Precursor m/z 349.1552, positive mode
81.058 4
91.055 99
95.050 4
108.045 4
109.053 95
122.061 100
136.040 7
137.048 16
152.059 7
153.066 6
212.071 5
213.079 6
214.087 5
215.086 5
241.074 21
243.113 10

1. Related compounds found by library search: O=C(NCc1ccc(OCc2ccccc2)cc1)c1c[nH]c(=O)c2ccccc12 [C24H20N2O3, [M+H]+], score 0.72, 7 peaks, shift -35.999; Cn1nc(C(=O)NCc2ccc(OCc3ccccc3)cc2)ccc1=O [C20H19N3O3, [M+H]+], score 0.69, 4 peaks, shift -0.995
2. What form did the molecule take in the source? [M+H]+
3. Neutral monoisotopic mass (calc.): 348.1474
4. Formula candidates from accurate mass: C21H20N2O3 (+1.5 ppm), C9H20F4N8S (+3.3 ppm), C11H21FN8O2S (-3.7 ppm), C9H17F5N8O (+9.7 ppm), C13H21FN4O6 (+9.8 ppm); 69 CHNOPSFCl formulas within 10 ppm
5. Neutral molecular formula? C21H20N2O3
6. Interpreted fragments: 243.113 C14H15N2O2+, 153.066 C7H9N2O2+, 152.059 C7H8N2O2+, 137.048 C7H7NO2+, 136.040 C7H6NO2+, 122.061 C7H8NO+, 109.053 C6H7NO+, 91.055 C7H7+
7. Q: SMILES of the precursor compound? Cn1ccc(C(=O)NCc2ccccc2OCc2ccccc2)cc1=O
8. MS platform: Bruker timsTOF Pro 2
9. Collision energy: 40 eV
10. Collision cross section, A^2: 181.6
